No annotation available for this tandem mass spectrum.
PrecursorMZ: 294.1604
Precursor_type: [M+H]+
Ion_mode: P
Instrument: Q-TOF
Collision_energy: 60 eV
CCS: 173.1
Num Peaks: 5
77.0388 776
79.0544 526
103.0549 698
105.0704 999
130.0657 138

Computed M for [M+H]+: 294.1604 - 1.0073 = 293.1531
16 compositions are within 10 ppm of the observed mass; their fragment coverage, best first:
C18H19N3O +1.1 ppm, 100%
C15H20FN3O2 -2.8 ppm, 100%
C16H24NO2P -4.6 ppm, 100%
C17H24ClNO -5.2 ppm, 100%
C11H16FN9 +6.3 ppm, 100%
C18H19N3O and C11H16FN9 tie on the fragments. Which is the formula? C18H19N3O (+1.1 ppm, RDBE 11).
What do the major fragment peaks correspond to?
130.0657 C9H8N+, loss of C9H12N2O
105.0704 C8H9+, loss of C10H11N3O
103.0549 C8H7+, loss of C10H13N3O
79.0544 C6H7+, loss of C12H13N3O
77.0388 C6H5+, loss of C12H15N3O; phenyl
Proposed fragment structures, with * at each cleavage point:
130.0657 *C(C)c1ccc(C#N)cc1
105.0704 *C(C)c1ccccc1
103.0549 *C(C)c1ccccc1
79.0544 *c1ccccc1
Best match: CC(NC(=O)NC(C)c1ccc(C#N)cc1)c1ccccc1 [C18H19N3O]
